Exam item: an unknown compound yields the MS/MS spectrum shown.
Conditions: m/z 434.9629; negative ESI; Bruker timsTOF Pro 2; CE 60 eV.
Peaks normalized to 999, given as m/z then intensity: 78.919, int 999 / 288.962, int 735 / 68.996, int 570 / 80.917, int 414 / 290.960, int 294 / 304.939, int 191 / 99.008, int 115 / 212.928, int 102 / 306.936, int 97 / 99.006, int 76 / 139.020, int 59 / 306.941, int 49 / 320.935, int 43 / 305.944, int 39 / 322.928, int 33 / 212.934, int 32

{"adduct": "[M-H]-", "formula": "C15H12BrF3N2O3S", "smiles": "CS(=O)c1ccc(C(=O)Nc2cc(Br)cnc2OCC(F)(F)F)cc1", "name": "N-[5-bromo-2-(2,2,2-trifluoroethoxy)pyridin-3-yl]-4-methanesulfinylbenzamide"}
